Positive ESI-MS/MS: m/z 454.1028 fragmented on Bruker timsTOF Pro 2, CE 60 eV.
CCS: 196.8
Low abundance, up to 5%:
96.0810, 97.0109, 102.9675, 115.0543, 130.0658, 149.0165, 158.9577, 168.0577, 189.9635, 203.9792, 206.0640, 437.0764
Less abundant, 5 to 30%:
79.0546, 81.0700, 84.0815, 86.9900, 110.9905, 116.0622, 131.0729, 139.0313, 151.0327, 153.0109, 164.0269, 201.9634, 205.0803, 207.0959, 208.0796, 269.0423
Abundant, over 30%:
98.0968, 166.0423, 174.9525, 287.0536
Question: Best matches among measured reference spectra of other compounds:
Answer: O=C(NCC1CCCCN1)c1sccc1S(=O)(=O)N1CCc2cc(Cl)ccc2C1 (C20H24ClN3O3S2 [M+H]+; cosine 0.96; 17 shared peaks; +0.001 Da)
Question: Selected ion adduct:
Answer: [M+H]+
Question: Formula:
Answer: C20H24ClN3O3S2
Question: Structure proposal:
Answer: s1ccc(S(=O)(=O)N2CCc3c(Cl)cccc3C2)c1C(=O)NCC1CCCCN1
